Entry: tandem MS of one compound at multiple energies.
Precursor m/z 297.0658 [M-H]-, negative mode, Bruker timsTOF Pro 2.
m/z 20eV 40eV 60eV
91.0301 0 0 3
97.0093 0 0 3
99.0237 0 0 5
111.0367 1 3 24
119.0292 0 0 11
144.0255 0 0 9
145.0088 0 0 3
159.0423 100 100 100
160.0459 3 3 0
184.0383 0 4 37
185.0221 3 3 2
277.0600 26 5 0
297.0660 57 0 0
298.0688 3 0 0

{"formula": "C14H10F4N2O", "smiles": "O=C(Cc1cccc(C(F)(F)F)c1)Nc1ccncc1F"}
